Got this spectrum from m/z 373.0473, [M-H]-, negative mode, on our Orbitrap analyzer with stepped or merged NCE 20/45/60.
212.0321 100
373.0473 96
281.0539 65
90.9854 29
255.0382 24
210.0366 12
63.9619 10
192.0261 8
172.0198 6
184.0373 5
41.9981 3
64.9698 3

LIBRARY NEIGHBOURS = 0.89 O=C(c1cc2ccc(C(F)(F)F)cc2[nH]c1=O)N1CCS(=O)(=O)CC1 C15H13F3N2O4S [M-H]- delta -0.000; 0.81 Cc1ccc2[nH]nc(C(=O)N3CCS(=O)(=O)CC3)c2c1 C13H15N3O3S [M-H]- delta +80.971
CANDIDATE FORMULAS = C11H18ClF2N4O2PS (+0.3 ppm), C15H13F3N2O4S (-0.6 ppm), C11H17F6O3PS (+1.5 ppm), C9H13ClF2N6O6 (-2.0 ppm), C19H15ClO6 (-3.0 ppm); 96 CHNOPSFCl formulas within 5 ppm
FORMULA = C15H13F3N2O4S
FRAGMENTS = 281.0539 C13H8F3N2O2-; 255.0382 C11H6F3N2O2-; 90.9854 C2H3O2S-
SMILES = O=C(c1cc2cccc(C(F)(F)F)c2[nH]c1=O)N1CCS(=O)(=O)CC1
